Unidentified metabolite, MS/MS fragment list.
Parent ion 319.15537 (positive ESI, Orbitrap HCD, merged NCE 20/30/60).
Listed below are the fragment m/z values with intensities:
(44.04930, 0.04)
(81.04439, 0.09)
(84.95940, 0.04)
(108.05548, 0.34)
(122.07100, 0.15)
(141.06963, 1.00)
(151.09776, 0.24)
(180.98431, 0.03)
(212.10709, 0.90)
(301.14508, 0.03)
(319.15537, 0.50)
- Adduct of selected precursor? [M+H]+
- Deduce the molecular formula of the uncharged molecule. C19H18N4O
- What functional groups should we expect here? amide, benzene ring, imidazole, pyrazole
- Enter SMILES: O=C(Cc1cccc2ccccc12)NCCn1ccn2nccc12
